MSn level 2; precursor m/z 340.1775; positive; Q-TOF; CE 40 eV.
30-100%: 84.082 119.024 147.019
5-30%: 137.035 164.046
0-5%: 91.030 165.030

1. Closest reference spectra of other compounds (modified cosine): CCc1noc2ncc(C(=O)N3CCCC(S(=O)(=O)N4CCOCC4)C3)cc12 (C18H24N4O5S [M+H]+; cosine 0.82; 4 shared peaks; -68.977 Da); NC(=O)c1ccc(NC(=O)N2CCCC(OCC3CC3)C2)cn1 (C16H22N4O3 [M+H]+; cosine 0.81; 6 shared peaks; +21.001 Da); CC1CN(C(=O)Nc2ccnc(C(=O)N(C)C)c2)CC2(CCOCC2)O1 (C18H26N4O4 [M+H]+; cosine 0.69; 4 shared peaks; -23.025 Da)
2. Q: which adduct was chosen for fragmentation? [M+H]+
3. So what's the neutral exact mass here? 339.1695
4. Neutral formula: C18H21N5O2
5. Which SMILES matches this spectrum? NC(=O)c1ccc(NC(=O)N2CCCC(Nc3ccccc3)C2)cn1
6. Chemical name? 5-{[3-(phenylamino)piperidine-1-carbonyl]amino}pyridine-2-carboxamide
